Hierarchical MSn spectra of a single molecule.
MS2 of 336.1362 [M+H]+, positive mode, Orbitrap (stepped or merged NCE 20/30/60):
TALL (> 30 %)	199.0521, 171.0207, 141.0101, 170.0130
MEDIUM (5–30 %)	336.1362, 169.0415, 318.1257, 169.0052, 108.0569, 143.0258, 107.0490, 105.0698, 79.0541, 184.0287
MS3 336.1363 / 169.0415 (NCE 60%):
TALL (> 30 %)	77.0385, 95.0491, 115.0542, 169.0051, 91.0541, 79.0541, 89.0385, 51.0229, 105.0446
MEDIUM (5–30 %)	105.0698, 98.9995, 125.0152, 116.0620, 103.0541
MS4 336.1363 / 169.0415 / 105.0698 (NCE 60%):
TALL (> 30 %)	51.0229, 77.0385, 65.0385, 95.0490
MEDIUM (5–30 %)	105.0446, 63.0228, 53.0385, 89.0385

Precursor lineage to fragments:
C18H23ClNO3+, minus C9H13NO2 gives C9H10ClO+, minus CHClO gives C8H9+
formula	C18H22ClNO3
smiles	CCOc1c(CNCC(O)c2ccccc2)cc(Cl)cc1OC
